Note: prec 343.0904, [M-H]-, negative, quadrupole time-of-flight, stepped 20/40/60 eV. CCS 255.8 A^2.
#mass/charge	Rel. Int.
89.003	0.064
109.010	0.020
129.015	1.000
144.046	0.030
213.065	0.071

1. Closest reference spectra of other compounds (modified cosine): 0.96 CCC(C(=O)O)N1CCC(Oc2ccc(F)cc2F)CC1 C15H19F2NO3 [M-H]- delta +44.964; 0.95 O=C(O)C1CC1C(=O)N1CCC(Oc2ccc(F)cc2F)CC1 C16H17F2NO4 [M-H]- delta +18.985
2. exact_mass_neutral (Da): 344.0972
3. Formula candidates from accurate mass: C18H14F2N2O3 (+1.2 ppm), C10H21N2O9P (-2.3 ppm), C19H21O2PS (-6.7 ppm); 92 CHNOPSFCl formulas within 10 ppm
4. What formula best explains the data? C18H14F2N2O3
5. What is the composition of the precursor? C18H13F2N2O3-
6. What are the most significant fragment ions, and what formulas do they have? 213.065 C12H9N2O2-, 129.015 C6H3F2O-, 89.003 C6HO-
7. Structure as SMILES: O=C(NCCOc1ccc(F)c(F)c1)c1cc2ccccc2c(=O)[nH]1
